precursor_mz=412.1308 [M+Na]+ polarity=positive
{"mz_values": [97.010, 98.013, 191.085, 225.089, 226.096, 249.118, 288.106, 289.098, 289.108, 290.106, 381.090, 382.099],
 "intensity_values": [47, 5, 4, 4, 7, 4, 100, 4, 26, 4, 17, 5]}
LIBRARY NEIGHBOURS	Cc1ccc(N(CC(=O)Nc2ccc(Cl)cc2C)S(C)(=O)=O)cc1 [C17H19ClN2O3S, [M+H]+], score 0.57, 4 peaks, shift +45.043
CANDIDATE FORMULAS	C19H23N3O4S (+1.7 ppm), C21H21F2NO4 (-5.9 ppm), C20H24NO5P (+6.1 ppm), C16H27N3O4S2 (-7.0 ppm); 111 CHNOPSFCl formulas within 10 ppm
FORMULA	C19H23N3O4S
FRAGMENTS	382.099 C18H19N2NaO4S+; 381.090 C18H18N2NaO4S+; 288.106 C16H18NO2S+; 97.010 C5H5S+
GROUPS	amide; imide; methoxy; tertiary amine; urea; benzene ring; thiophene
SMILES	C1(c2cccs2)c2cc(OC)c(OC)cc2CCN1CC(=O)NC(=O)NC
NAME	1-{2-[6,7-dimethoxy-1-(thiophen-2-yl)-1,2,3,4-tetrahydroisoquinolin-2-yl]acetyl}-3-methylurea
INSTRUMENT	Bruker timsTOF Pro 2
COLLISION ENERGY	40 eV
CCS	204.7
